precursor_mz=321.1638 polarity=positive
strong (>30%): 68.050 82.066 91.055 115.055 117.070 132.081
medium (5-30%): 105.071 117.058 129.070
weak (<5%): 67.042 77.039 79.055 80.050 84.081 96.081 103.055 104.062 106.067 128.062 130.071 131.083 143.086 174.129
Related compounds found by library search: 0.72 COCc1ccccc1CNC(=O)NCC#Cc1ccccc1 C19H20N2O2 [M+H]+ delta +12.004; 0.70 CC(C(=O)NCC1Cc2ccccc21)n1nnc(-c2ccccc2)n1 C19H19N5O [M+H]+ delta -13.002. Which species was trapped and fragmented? [M+H]+. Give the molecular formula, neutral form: C17H24N2O2S. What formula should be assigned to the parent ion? C17H25N2O2S+. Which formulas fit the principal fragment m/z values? 132.081 C9H10N+; 115.055 C9H7+; 91.055 C7H7+; 82.066 C5H8N+; 68.050 C4H6N+. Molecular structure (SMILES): CC1CN(S(=O)(=O)CCCCC#N)CCC1c1ccccc1. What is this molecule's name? 5-[(3-methyl-4-phenylpiperidin-1-yl)sulfonyl]pentanenitrile. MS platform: Bruker timsTOF Pro 2. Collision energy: 60 eV. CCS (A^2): 173.1.
